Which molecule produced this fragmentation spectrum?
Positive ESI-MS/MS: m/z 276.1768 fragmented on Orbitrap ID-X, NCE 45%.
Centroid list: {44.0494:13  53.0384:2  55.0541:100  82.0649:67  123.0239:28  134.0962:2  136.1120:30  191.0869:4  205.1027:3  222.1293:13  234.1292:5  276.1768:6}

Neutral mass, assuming [M+H]+: 276.1768 - 1.0073 = 275.1695 Da.
Formula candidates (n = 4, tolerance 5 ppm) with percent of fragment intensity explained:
C17H22FNO +3.6 ppm, 100%
C9H21N7O3 -3.9 ppm, 79%
C17H25NS -4.5 ppm, 80%
C17H22FNO explains m/z 123.0239 as C7H4FO+, a fragment for which C17H25NS has no subformula.
Best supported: C17H22FNO, mass error +3.6 ppm, RDBE 7.
With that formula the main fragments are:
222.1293 C13H17FNO+, loss of C4H6
136.1120 C9H14N+, loss of C8H9FO
123.0239 C7H4FO+, loss of C10H19N
82.0649 C5H8N+, loss of C12H15FO
55.0541 C4H7+, loss of C13H16FNO
Portions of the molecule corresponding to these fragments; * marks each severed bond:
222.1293 *N1CCC(CC(=O)c2ccc(F)cc2)CC1
136.1120 *C1CCN(CC2CC2)CC1
123.0239 *C(=O)c1ccc(F)cc1
55.0541 *CC1CC1
Structure: O=C(CC1CCN(CC2CC2)CC1)c1ccc(F)cc1 (C17H22FNO).
